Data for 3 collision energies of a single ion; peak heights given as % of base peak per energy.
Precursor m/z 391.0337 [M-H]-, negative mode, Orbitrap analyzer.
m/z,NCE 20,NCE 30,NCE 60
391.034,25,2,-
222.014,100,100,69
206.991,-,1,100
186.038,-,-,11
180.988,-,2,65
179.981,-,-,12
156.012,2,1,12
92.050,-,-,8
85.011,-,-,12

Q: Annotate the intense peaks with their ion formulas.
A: 222.014 C11H9ClNS-; 186.038 C11H8NS-; 156.012 C6H6NO2S-
Q: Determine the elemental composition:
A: C18H17ClN2O2S2
Q: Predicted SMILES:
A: Cc1nc(-c2ccc(Cl)cc2)sc1CCNS(=O)(=O)c1ccccc1
